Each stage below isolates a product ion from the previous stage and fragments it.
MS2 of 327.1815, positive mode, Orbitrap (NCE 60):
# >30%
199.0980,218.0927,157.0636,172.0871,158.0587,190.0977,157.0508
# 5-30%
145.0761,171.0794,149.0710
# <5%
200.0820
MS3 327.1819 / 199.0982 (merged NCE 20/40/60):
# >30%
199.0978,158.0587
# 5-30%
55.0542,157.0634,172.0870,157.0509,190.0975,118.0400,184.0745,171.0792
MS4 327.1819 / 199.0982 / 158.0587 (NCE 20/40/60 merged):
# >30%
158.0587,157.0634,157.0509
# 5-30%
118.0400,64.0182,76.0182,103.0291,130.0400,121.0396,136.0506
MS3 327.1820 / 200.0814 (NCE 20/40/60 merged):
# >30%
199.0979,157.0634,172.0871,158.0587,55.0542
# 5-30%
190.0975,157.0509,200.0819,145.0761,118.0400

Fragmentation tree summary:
C18H23N4O2+, minus C7H12O2 gives C11H11N4+, minus C3H5 gives C8H6N4+
C18H23N4O2+, minus C7H13NO gives C11H10N3O+
{"adduct": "[M+H]+", "formula": "C18H22N4O2", "smiles": "O=C(c1ccnc2nc(CC3CC3)[nH]c12)N1CCOCC12CCC2"}
